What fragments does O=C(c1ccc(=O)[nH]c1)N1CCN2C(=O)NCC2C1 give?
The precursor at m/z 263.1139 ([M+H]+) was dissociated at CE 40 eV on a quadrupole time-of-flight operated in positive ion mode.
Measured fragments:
{94.029, 23} [C5H4NO+]; {99.056, 2} [C4H7N2O+]; {122.025, 100} [C6H4NO2+]; {142.099, 18} [C6H12N3O+]
Ion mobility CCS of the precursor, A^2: 160.2
